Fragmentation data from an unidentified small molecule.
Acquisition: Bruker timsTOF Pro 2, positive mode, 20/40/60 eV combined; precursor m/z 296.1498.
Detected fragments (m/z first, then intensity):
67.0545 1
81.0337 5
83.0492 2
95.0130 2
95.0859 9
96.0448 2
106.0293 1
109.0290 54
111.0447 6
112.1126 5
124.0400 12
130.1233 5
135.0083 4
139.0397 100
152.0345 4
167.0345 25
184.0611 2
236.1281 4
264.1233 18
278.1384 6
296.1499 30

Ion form [M+H]+; neutral M computed as 296.1498 - 1.0073 = 295.1425.
10 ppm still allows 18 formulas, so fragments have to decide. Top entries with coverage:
C15H21NO5 +1.9 ppm, 100%
C13H23F2NO2S +2.6 ppm, 74%
C13H18FN5O2 -6.5 ppm, 42%
C14H22N3O2P -8.3 ppm, 39%
C15H22ClN3O -8.9 ppm, 37%
The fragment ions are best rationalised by C15H21NO5 (delta +1.9 ppm, RDBE 6).
Peak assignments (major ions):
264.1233 C14H18NO4+, loss of methanol (CH4O)
167.0345 C8H7O4+, loss of C7H15NO
139.0397 C7H7O3+, loss of C8H15NO2
124.0400 C6H6NO2+, loss of C9H16O3
109.0290 C6H5O2+, loss of C9H17NO3
Assign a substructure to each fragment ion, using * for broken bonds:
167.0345 *C(=O)c1ccoc1CC(=O)OC
139.0397 *c1ccoc1CC(=O)OC
124.0400 *Cc1occc1C(=O)N*
Spectrum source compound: COC(=O)Cc1occc1C(=O)NC1CCCCC1CO, C15H21NO5.
